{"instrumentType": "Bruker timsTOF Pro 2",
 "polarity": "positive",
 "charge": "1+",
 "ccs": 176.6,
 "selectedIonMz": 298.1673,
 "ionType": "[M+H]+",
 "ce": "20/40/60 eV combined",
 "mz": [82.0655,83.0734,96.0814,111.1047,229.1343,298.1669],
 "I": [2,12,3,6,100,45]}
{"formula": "C16H19N5O", "smiles": "N#Cc1ccc(OCCN2CCCCC2c2nnc[nH]2)cc1"}
